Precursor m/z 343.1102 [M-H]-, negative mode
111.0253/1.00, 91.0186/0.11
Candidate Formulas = C10H19ClF2N6O3 (-0.1 ppm), C18H17FN2O4 (+0.7 ppm), C16H17ClN6O (+6.5 ppm), C8H16ClF3N10 (-7.3 ppm), C18H18ClFN4 (-8.5 ppm); 83 CHNOPSFCl formulas within 10 ppm
Formula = C18H17FN2O4
Smiles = O=C(O)c1ccc(C(=O)N2CCC(Oc3ccc(F)cc3)CC2)cn1
Name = 5-[4-(4-fluorophenoxy)piperidine-1-carbonyl]pyridine-2-carboxylic acid
Instrument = Bruker timsTOF Pro 2
Collision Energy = 60 eV
Ccs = 198.2
